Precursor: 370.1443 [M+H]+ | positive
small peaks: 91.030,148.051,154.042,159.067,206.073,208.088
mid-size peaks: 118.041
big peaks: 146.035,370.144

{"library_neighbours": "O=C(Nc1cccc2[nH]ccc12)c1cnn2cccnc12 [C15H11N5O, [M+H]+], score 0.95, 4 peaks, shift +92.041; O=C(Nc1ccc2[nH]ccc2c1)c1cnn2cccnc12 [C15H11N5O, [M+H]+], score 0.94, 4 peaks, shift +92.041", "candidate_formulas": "C14H17F2N7O3 (+2.5 ppm), C19H20ClN5O (+3.8 ppm), C16H24ClN5OS (-5.4 ppm), C11H19ClF3N9 (-9.2 ppm), C20H23N3S2 (+10.0 ppm); 84 CHNOPSFCl formulas within 10 ppm", "formula": "C19H20ClN5O", "precursor_ion": "C19H21ClN5O+", "smiles": "C1C(CNC(=O)c2cnn3cccnc23)CCN1c1cc(Cl)ccc1C", "name": "N-{[1-(5-chloro-2-methylphenyl)pyrrolidin-3-yl]methyl}pyrazolo[1,5-a]pyrimidine-3-carboxamide", "instrument": "Bruker timsTOF Pro 2", "collision_energy": "20/40/60 eV combined", "ccs": "189.0"}
